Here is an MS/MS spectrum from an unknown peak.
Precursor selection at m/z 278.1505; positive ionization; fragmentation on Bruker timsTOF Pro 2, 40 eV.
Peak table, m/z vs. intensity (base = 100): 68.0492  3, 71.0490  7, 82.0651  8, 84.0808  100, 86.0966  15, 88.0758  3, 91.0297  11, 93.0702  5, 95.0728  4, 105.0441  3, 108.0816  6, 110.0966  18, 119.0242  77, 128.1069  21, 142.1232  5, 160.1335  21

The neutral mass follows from [M+H]+ as 278.1505 - 1.0073 = 277.1432 Da.
Tolerance 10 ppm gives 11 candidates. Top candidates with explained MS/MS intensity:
C11H20FN3O4 -2.0 ppm, 70%
C14H19N3O3 +2.1 ppm, 100%
C12H24NO4P -3.9 ppm, 74%
Assigning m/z 105.0441 as C6H5N2+ works for C14H19N3O3; the same peak has no subformula in C12H24NO4P.
Of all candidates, C14H19N3O3 explains the product ions best (+2.1 ppm, RDBE 7).
Working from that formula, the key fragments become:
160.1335 C8H18NO2+, loss of C6H2N2O
128.1069 C7H14NO+, loss of C7H6N2O2
119.0242 C6H3N2O+, loss of C8H17NO2
110.0966 C7H12N+, loss of C7H8N2O3
84.0808 C5H10N+, loss of C9H10N2O3
Suggested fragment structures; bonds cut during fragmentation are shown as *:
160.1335 *N1CC(COC)OC(C)(C)C1
128.1069 *CC1CN(*)CC(C)(C)O1
119.0242 *C(=O)c1cc(C#N)c[nH]1
Conclusion: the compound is COCC1CN(C(=O)c2cc(C#N)c[nH]2)CC(C)(C)O1, formula C14H19N3O3.
Caveat: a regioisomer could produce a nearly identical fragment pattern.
